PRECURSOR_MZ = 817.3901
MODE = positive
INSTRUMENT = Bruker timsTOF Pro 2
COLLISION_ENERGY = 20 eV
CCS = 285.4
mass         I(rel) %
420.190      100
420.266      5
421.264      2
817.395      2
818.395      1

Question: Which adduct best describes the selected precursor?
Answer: [2M+Na]+
Question: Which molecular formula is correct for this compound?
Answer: C22H27N3O4
Question: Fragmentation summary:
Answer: 420.190 C22H27N3NaO4+
